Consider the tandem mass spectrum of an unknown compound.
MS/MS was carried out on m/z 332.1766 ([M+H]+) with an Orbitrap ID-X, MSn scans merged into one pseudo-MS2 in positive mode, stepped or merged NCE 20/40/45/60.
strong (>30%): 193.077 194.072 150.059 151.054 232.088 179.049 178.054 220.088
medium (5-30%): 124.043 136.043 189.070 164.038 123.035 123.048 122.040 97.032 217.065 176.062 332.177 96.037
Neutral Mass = 331.1696
Fragments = 232.088 C12H11FN3O+; 194.072 C9H9FN3O+; 150.059 C8H7FN2+
Formula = C18H22FN3O2
Smiles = COc1ccc2c(NC3CCOC4(CCCC4)C3)ncnc2c1F
